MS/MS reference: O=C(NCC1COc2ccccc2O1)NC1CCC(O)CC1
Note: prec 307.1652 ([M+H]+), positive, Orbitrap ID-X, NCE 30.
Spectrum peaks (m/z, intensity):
56.0493 ... 3
81.0696 ... 5
119.0490 ... 6
149.0596 ... 8
166.0863 ... 100
